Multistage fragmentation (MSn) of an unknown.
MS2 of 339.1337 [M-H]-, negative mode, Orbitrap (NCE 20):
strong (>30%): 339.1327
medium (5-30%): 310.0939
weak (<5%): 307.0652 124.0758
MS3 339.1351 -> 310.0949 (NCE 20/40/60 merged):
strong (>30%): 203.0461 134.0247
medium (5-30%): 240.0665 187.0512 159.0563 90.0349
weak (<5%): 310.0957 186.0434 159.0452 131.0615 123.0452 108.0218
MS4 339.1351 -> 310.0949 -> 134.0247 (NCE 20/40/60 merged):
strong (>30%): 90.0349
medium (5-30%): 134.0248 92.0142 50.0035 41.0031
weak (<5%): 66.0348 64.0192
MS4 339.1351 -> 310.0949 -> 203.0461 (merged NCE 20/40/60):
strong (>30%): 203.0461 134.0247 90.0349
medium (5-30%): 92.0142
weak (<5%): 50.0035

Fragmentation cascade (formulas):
C19H19N2O4- -(C2H5)-> C17H14N2O4- -(C7H7O)-> C10H7N2O3-
Question: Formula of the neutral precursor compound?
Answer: C19H20N2O4
Question: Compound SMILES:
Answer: CCOc1ccc(-c2n[nH]c(C)c2Oc2cccc(OC)c2)c(O)c1
